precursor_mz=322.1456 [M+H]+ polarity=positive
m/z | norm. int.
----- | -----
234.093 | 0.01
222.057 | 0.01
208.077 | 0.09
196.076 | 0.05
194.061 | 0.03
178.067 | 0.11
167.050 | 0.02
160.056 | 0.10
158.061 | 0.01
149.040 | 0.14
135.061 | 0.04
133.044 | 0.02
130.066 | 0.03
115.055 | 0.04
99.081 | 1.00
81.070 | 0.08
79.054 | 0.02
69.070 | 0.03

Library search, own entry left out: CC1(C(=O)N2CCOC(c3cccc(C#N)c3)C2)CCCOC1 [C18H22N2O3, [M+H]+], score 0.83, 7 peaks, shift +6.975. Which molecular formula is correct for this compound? C17H20FNO4. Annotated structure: CC1(C(=O)N2CCc3cc(F)c(C(=O)O)cc3C2)CCCOC1. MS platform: Bruker timsTOF Pro 2. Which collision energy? 40 eV. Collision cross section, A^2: 174.9.
